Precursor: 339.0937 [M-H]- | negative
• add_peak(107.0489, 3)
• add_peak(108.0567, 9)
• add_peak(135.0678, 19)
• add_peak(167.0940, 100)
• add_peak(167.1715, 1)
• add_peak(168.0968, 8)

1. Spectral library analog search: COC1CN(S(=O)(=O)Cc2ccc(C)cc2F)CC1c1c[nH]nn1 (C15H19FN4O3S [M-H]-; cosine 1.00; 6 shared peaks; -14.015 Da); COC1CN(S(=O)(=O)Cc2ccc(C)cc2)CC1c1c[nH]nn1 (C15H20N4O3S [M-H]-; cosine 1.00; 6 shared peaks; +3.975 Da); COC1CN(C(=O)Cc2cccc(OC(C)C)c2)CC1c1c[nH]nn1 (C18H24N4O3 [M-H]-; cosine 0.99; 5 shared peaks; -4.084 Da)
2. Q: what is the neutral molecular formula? C14H17FN4O3S
3. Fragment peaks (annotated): 167.0940 C7H11N4O-; 135.0678 C6H7N4-; 108.0567 C5H6N3-
4. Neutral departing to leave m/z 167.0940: C7H5FO2S
5. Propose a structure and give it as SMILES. c1(F)ccccc1CS(=O)(=O)N1CC(OC)C(c2c[nH]nn2)C1
6. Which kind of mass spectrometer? Bruker timsTOF Pro 2
7. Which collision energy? 40 eV
8. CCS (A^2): 171.8
